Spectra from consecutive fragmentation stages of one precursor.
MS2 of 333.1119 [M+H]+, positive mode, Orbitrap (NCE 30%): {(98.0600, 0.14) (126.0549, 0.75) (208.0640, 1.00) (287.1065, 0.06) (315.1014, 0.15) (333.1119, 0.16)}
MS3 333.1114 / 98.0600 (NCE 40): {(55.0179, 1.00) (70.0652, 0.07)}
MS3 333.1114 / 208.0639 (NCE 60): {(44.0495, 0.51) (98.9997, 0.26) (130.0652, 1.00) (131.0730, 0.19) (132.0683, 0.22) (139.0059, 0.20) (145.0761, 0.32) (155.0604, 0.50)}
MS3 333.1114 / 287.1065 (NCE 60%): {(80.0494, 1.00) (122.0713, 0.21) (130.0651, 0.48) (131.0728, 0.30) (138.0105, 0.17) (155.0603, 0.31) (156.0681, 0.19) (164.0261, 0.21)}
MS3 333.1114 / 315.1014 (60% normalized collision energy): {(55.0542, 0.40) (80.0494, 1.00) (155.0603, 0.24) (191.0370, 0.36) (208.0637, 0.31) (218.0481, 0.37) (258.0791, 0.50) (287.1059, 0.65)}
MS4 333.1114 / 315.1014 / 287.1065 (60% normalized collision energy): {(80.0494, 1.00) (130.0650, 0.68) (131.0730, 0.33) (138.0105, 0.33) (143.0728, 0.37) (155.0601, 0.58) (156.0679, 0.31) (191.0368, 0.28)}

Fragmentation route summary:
C16H18ClN4O2+, minus C11H10ClN3O gives C5H8NO+
C16H18ClN4O2+, minus C6H7NO2 gives C10H11ClN3+
C16H18ClN4O2+, minus CH2O2 gives C15H16ClN4+
C16H18ClN4O2+, minus H2O gives C16H16ClN4O+, minus CO gives C15H16ClN4+
formula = C16H17ClN4O2
smiles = O=C(Nc1nn(-c2ccc(Cl)cc2)cc1C)C1CCNC(=O)C1
name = N-[1-(4-chlorophenyl)-4-methyl-1H-pyrazol-3-yl]-2-oxopiperidine-4-carboxamide
